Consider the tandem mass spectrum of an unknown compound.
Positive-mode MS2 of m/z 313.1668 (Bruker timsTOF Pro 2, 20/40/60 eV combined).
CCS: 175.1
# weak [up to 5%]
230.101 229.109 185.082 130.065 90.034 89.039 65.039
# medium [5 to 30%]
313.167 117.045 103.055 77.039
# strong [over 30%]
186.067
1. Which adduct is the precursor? [M+H]+
2. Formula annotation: C17H20N4O2
3. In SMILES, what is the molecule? Cc1nn(-c2ccccc2)nc1C(=O)N1CCOC2CCCC21
